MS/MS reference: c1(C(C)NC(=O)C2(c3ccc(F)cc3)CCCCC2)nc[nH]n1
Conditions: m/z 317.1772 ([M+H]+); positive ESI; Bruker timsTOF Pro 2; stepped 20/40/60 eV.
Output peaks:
M/Z | 317.1780 | 177.1088 | 135.0609 | 113.0827 | 109.0456 | 96.0561 | 83.0293
height | 16 | 65 | 4 | 4 | 100 | 7 | 3
label | C17H22FN4O+ | C12H14F+ | C9H8F+ | C4H9N4+ | C7H6F+ | C4H6N3+ | -
